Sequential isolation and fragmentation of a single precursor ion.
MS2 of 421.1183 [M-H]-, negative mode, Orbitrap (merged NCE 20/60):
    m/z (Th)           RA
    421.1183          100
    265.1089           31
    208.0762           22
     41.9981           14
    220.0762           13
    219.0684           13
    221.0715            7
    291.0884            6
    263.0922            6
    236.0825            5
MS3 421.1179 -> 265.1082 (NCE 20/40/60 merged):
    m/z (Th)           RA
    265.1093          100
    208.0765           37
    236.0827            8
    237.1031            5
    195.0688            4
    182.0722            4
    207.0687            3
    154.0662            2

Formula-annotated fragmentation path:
C21H18ClN6O2- -(C6H5ClN2O)-> C15H13N4O-
Formula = C21H19ClN6O2
Smiles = C(C)n1cc(Cl)c(C(=O)N2CCc3c(nc4cc(-c5ccccc5)[nH]n4c3=O)C2)n1
